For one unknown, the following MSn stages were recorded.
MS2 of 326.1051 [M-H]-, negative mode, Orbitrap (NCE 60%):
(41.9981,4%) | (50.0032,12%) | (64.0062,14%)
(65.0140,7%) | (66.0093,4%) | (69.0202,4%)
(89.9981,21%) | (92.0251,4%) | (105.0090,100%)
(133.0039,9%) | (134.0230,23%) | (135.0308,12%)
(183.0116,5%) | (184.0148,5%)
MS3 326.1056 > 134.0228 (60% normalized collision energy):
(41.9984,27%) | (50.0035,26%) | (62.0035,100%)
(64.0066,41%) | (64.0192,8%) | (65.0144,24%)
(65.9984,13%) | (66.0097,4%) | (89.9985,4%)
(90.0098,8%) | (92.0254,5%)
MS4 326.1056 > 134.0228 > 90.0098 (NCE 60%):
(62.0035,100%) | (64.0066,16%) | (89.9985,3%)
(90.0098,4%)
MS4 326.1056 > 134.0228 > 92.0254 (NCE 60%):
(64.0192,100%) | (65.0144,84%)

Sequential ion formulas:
C16H13FN5O2- -(C11H11FNO)-> C5H2N4O- -(CH2NO)-> C4N3-
C16H13FN5O2- -(C11H11FNO)-> C5H2N4O- -(CNO)-> C4H2N3-
1. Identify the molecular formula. C16H14FN5O2
2. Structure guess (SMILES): O=C(c1[nH]nc2nc[nH]c(=O)c12)N(Cc1ccccc1F)C1CC1
